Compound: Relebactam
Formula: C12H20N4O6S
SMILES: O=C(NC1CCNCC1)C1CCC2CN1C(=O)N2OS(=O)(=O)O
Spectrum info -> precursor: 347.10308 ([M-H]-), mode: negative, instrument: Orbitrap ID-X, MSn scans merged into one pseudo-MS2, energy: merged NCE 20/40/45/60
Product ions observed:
S [above 30% of base peak]: 96.95995 [HO4S-] 95.95213 [O4S-] 79.95718 [O3S-]
M [5-30%]: 347.10128
